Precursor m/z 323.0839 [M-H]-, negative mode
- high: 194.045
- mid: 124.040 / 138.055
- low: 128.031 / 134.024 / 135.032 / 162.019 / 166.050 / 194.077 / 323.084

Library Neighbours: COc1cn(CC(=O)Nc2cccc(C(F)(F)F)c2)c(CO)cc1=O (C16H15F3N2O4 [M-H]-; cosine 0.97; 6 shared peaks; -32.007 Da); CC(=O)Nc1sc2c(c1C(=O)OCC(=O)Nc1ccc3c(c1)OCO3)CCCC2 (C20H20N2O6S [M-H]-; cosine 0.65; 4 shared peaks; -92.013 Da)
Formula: C15H14F2N2O4
Smiles: OCc1cc(=O)c(OC)cn1CC(=O)Nc1ccc(F)cc1F
Instrument: Orbitrap ID-X
Collision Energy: NCE 20
